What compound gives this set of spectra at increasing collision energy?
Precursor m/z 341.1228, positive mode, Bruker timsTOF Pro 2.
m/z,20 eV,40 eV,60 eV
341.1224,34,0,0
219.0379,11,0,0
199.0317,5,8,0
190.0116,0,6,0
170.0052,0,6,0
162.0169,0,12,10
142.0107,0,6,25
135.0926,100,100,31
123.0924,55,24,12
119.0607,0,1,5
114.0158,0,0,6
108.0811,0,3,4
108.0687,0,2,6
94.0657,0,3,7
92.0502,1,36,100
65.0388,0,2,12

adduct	[M+H]+
formula	C15H15F3N4O2
smiles	CN(C)c1ncccc1CNC(=O)c1ccc(C(F)(F)F)c(=O)[nH]1
